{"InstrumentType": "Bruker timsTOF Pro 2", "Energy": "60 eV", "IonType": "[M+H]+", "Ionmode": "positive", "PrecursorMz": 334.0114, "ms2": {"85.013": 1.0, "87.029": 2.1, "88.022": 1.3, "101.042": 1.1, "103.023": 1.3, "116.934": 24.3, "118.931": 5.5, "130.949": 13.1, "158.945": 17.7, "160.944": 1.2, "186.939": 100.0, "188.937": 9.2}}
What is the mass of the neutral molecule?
333.0034
Give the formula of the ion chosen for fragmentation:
C12H17BrNO3S+
Fragment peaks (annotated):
186.939 C6H4BrO2+; 158.945 C5H4BrO+; 130.949 C4H4Br+; 116.934 C3H2Br+
Ion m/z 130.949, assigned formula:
C4H4Br+
What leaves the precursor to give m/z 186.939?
C6H13NOS
State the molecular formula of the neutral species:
C12H16BrNO3S
Sum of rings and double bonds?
5
Which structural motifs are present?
amide; furan; aryl bromide
SMILES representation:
Cc1oc(Br)cc1C(=O)N1CCS(=O)CC(C)C1
